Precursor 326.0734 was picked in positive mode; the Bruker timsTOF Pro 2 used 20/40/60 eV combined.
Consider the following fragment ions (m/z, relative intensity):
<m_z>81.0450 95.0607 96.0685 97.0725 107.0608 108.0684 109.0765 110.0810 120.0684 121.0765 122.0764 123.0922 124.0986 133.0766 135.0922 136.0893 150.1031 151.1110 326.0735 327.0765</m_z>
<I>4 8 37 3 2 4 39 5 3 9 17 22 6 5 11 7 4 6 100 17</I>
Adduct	[M+H]+
Formula	C14H16ClN3O2S
Groups	sulfonamide, benzene ring, imidazole, aryl chloride
Smiles	Cc1cn2c(n1)CCC(NS(=O)(=O)c1ccccc1Cl)C2
